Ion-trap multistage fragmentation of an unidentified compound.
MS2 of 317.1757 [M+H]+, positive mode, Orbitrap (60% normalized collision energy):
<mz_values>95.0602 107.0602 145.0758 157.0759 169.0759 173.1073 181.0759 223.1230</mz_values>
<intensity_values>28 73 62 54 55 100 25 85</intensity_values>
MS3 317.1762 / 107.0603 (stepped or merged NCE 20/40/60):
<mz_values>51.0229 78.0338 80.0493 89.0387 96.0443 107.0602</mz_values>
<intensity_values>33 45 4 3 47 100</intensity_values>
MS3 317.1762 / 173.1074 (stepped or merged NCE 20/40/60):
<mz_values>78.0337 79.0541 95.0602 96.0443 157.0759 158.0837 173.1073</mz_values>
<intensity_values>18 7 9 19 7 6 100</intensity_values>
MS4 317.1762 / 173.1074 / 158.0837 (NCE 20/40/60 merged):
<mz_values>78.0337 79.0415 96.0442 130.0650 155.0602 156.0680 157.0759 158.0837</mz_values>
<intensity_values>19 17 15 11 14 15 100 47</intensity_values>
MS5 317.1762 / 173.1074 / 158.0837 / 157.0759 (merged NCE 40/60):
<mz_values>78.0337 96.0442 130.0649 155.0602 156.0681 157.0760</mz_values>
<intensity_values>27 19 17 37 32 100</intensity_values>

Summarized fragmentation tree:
C20H21N4+, minus C14H14N2 gives C6H7N2+
C20H21N4+, minus C9H8N2 gives C11H13N2+, minus CH3 gives C10H10N2+, minus H gives C10H9N2+
Assigned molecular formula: C20H20N4. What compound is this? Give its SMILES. c1ccc(N2CC3CCN(c4nccc5ccccc45)C3C2)nc1.
